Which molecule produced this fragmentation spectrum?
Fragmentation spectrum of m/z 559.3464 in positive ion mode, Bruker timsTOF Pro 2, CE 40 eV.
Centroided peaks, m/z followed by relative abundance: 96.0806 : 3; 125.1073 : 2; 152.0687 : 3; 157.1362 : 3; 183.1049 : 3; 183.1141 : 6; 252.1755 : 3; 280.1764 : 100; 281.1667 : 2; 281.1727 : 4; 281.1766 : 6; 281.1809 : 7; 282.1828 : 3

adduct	[2M+H]+
neutral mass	279.1695
precursor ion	C26H43N10O4+
fragments	280.1764 C13H22N5O2+; 183.1141 C9H15N2O2+
formula	C13H21N5O2
rdbe	6
groups	amide; tertiary amine; piperidine; morpholine
smiles	CCn1nncc1C(=O)N1CCOC2CCN(C)CC21
